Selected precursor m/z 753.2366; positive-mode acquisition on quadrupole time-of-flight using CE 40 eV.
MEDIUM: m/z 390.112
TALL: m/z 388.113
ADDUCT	[2M+Na]+
FORMULA	C17H23N3O2S2
